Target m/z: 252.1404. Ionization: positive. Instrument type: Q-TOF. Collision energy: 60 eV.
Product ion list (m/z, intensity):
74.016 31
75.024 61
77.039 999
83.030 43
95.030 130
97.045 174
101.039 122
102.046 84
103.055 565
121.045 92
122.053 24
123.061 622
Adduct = [M+H]+
Neutral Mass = 251.1322
Fragments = 123.061 C8H8F+, 103.055 C8H7+, 97.045 C6H6F+
Formula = C14H18FNO2
Rdbe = 6
Smiles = Cc1ccc(F)cc1CN1CCCCC1C(=O)O
Name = 1-[(5-fluoro-2-methylphenyl)methyl]piperidine-2-carboxylic acid
